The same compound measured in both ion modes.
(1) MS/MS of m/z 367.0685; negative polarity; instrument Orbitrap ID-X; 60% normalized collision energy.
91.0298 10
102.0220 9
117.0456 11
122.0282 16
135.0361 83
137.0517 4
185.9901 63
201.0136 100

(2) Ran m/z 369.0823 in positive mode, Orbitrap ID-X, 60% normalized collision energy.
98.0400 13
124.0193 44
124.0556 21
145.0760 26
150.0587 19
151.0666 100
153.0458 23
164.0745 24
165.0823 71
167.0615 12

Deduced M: 368.0758 from 367.0685 as [M-H]-; 368.0750 from 369.0823 as [M+H]+.
1. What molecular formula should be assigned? C15H14F2N4O3S
2. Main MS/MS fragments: from the [M+H]+ precursor, 165.0823 C9H10FN2+; 153.0458 C7H6FN2O+; 151.0666 C8H8FN2+; 145.0760 C9H9N2+; 124.0193 C6H3FNO+
3. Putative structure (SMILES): c1(F)ccc2c(c1)N(CCNC(=O)c1ccncc1F)S(=O)(=O)N2C
